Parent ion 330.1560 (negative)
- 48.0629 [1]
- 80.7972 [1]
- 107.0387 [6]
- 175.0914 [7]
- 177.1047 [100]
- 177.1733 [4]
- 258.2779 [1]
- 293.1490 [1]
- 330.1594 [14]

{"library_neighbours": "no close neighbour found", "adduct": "[M-H]-", "neutral_mass": "331.1644", "candidate_formulas": "C15H25NO7 (+0.5 ppm), C16H24ClF2N3 (+1.8 ppm), C16H21N5O3 (-3.5 ppm), C14H26N3O4P (-8.5 ppm), C9H23F2N7O2S (+9.3 ppm); 35 CHNOPSFCl formulas within 10 ppm", "formula": "C16H21N5O3", "fragments": "177.1047 C10H13N2O-", "groups": "phenol, aniline nitrogen, urea, benzene ring, piperazine", "smiles": "Cc1noc(CCNC(=O)N2CCN(c3ccccc3O)CC2)n1", "name": "4-(2-hydroxyphenyl)-N-[2-(3-methyl-1,2,4-oxadiazol-5-yl)ethyl]piperazine-1-carboxamide", "instrument": "Bruker timsTOF Pro 2", "collision_energy": "20/40/60 eV combined", "ccs": "196.6"}
